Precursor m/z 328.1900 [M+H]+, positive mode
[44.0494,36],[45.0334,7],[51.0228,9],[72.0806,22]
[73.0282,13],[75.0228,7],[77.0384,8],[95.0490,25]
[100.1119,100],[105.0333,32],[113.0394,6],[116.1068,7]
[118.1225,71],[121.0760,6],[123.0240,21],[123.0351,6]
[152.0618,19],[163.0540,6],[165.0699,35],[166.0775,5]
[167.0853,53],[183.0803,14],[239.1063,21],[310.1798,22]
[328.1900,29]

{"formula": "C20H25NO3", "fragments": "310.1798 C20H24NO2+, 167.0853 C13H11+, 165.0699 C13H9+, 118.1225 C6H16NO+, 105.0333 C7H5O+, 100.1119 C6H14N+, 72.0806 C4H10N+, 44.0494 C2H6N+", "rdbe": "9", "class": "Benzene and substituted derivatives / Diphenylmethanes", "smiles": "CCN(CC)CCOC(=O)C(O)(c1ccccc1)c1ccccc1", "name": "Benactyzine", "instrument": "Orbitrap ID-X, MSn scans merged into one pseudo-MS2", "collision_energy": "NCE 20/30/40/60 merged"}
